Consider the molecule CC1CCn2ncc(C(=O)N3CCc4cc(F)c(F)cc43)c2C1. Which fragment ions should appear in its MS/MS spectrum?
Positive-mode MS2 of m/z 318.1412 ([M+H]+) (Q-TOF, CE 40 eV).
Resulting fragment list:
163.0876 : 100 C9H11N2O+, 164.0316 : 77 C9H4F2N+, 154.0472 : 40 C8H6F2N+, 182.0424 : 30 C9H6F2NO+, 135.0925 : 16, 121.0401 : 13 C6H5N2O+, 318.1425 : 13 C17H18F2N3O+, 156.0633 : 10 C8H8F2N+, 127.0358 : 6 C7H5F2+, 135.0560 : 5 C7H7N2O+, 109.0405 : 4 C5H5N2O+, 121.0765 : 4 C7H9N2+
